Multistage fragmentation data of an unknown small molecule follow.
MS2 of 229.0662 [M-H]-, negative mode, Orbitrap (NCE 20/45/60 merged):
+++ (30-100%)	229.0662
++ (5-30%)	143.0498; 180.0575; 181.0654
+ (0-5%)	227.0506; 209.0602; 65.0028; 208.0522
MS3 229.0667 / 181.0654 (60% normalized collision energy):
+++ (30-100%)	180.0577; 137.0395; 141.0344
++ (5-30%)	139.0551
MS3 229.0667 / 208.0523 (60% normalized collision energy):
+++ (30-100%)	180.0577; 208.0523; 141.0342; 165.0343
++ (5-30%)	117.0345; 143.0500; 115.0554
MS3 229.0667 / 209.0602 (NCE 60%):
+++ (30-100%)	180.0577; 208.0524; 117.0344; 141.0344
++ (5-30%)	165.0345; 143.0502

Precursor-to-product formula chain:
C14H10FO2-, minus CHFO gives C13H9O-
C14H10FO2-, minus FH2 gives C14H8O2-
C14H10FO2-, minus FH gives C14H9O2-
Question: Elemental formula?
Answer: C14H11FO2
Question: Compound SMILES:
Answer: Oc1ccc(C=Cc2cc(O)cc(F)c2)cc1
